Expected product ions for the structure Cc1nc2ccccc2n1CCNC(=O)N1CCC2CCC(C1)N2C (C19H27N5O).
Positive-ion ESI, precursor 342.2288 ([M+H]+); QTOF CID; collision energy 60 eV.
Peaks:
DOMINANT, 30-100%	96.0813	133.0765	146.0844	202.0979
INTERMEDIATE, 5-30%	94.0655	98.0970	125.0718	131.0611	141.1390	151.0868	182.1291	210.1612
Collision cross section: 171.1
